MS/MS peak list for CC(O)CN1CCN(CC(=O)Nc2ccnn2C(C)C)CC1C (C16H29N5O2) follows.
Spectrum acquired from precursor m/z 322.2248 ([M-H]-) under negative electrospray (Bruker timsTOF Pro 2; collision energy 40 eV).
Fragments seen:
{"mass": [82.042,108.021,124.088,181.108,193.108,236.152,280.180,322.225],
 "I": [1000,36,209,44,40,39,752,423]}
CCS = 187.4
